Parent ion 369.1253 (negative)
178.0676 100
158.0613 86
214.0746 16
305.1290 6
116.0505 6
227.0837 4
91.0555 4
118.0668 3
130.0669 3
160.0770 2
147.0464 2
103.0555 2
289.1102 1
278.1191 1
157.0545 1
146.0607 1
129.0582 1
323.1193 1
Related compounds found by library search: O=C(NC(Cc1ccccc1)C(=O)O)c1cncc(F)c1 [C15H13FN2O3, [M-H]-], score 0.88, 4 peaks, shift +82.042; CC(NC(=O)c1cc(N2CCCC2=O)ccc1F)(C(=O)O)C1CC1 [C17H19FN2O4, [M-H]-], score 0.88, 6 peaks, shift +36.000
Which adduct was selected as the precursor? [M-H]-
Give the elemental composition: C20H19FN2O4
Label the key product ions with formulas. 214.0746 C12H10N2O2-; 178.0676 C10H9FNO-; 158.0613 C10H8NO-
Which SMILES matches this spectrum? O=C(NC(Cc1ccccc1)C(=O)O)c1cc(N2CCCC2=O)ccc1F
MS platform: Bruker timsTOF Pro 2
CE: 40 eV
Collision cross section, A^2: 190.1
